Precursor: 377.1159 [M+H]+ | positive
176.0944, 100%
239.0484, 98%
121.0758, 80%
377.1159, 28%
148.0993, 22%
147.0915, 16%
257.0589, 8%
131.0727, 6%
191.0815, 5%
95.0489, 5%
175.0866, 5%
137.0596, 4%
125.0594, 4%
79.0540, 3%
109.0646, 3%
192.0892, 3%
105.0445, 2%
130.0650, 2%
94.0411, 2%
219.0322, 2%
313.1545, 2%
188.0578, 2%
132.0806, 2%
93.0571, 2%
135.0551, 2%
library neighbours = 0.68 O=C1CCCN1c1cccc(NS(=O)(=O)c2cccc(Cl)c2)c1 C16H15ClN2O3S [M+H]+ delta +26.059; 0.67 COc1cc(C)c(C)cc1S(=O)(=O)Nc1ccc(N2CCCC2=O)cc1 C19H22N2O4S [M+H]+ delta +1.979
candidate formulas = C18H20N2O5S (-1.8 ppm), C19H21FN2OS2 (+1.8 ppm), C12H26Cl2N4O3S (-4.4 ppm), C11H25N2O8PS (+4.5 ppm); 69 CHNOPSFCl formulas within 5 ppm
formula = C18H20N2O5S
smiles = COc1ccc(OC)c(S(=O)(=O)Nc2cccc(N3CCCC3=O)c2)c1
instrument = Orbitrap ID-X
collision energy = stepped or merged NCE 15/20/30/60
